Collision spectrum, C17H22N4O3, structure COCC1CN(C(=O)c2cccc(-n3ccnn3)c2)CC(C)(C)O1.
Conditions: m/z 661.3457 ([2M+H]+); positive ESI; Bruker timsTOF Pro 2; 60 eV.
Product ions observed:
large [>30%]:
144.0442
medium [5-30%]:
116.0496 172.0504 327.1461 303.1704 285.1593
small [<5%]:
228.0440 89.0338 82.0634 198.0879 74.0155 110.0978 89.0383
Ion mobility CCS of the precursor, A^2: 256.7
